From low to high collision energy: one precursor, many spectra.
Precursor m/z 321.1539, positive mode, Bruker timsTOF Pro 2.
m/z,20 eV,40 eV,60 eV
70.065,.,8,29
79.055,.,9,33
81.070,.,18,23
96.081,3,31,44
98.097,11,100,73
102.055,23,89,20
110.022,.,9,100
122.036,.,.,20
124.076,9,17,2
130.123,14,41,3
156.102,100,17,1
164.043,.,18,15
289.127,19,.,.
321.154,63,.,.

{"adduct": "[M+H]+", "formula": "C13H19F3N4O2", "smiles": "COCC1CCCN(C(=O)Nc2cnn(CC(F)(F)F)c2)C1"}
